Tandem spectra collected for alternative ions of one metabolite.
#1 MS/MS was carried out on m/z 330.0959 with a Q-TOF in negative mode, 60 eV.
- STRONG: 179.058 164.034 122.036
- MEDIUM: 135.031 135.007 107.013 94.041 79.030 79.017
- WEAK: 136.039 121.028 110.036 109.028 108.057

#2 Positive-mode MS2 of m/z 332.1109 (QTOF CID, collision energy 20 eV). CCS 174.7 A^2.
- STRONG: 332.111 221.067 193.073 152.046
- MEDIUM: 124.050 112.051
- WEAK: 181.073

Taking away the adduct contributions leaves 331.1032 from 330.0959 as [M-H]-; 331.1036 from 332.1109 as [M+H]+.
Chemical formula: C13H13N7O4
Annotate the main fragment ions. from the [M+H]+ precursor, 221.067 C9H9N4O3+, 193.073 C8H9N4O2+, 152.046 C6H6N3O2+, 124.050 C5H6N3O+, 112.051 C4H6N3O+
Annotated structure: c1cc(NC(=O)Cn2cnc3c2c(=O)n(C)c(=O)n3C)nnc1O
